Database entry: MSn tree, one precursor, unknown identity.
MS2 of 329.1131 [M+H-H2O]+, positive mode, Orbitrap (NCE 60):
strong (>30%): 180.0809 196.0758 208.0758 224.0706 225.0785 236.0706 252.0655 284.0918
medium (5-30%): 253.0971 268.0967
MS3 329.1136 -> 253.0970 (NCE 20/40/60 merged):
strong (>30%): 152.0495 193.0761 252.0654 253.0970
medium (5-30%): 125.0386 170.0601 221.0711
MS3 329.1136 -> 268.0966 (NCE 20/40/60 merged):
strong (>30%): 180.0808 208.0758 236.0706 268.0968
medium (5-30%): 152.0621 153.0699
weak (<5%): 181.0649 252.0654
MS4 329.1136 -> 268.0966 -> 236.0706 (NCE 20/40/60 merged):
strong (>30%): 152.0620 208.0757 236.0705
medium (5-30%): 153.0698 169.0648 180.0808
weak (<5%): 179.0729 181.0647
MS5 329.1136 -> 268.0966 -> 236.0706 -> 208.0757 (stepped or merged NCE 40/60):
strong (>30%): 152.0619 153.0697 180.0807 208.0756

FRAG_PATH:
C17H17N2O5+ -(C2H4O3)-> C15H13N2O2+
C17H17N2O5+ -(CH3NO2)-> C16H14NO3+ -(CH4O)-> C15H10NO2+ -(CO)-> C14H10NO+
- Chemical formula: C17H18N2O6
- What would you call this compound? nifedipine
- Propose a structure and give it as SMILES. COC(=O)C1=C(C)NC(C)=C(C(=O)OC)C1c1ccccc1[N+](=O)[O-]
